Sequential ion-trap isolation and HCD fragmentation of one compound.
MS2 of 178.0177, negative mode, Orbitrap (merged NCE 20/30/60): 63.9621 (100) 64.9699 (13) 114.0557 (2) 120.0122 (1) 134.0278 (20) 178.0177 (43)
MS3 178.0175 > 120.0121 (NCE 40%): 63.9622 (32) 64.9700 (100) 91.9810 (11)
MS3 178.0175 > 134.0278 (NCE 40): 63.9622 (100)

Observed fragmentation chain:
C5H8NO4S- -(C2H2O2)-> C3H6NO2S-
C5H8NO4S- -(CO2)-> C4H8NO2S-
Q: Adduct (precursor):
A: [M-H]-
Q: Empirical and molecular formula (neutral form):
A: C5H9NO4S
Q: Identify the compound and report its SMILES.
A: O=C(O)CN1CCCS1(=O)=O
